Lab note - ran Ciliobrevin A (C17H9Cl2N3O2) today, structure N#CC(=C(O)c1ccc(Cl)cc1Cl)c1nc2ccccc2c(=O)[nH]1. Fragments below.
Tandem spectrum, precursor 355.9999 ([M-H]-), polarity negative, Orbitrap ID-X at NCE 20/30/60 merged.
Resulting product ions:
65.014 152
65.998 80
90.009 25
192.045 27
210.030 41
228.021 119
243.991 57
256.051 22
276.032 25
284.046 74
320.022 999
355.998 634
